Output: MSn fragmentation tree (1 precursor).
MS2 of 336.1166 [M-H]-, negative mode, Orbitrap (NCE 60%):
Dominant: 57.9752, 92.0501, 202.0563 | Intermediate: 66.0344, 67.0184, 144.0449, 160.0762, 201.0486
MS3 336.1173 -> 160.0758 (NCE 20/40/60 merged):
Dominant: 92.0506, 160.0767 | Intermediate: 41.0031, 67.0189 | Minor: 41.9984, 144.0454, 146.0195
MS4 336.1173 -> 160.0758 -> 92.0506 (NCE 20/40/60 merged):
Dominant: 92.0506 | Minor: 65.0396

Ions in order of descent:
C19H18N3OS- -(C9H8N2S)-> C10H10NO- -(C4H4O)-> C6H6N-
FORMULA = C19H19N3OS
SMILES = CC1=C(C(=O)Nc2ccccc2)C(c2ccccc2)NC(=S)N1C
NAME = 1,6-dimethyl-N,4-diphenyl-2-thioxo-1,2,3,4-tetrahydropyrimidine-5-carboxamide
